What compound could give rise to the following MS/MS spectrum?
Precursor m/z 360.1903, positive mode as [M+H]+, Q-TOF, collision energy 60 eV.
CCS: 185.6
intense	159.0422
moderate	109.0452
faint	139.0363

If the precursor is [M+H]+, then M = 360.1903 - 1.0073 = 359.1830 Da.
Accurate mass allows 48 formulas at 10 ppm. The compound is C17H24F3N3O2 (+2.7 ppm, 6 rings plus double bonds).
Formulas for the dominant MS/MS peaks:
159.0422 C8H6F3+, loss of C9H19N3O2
109.0452 C7H6F+, loss of C10H19F2N3O2
Explained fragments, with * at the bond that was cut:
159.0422 *Cc1ccc(C(F)(F)F)cc1
Compound: CCC(CO)NC(=O)NC1CCN(Cc2ccc(C(F)(F)F)cc2)C1; Formula: C17H24F3N3O2
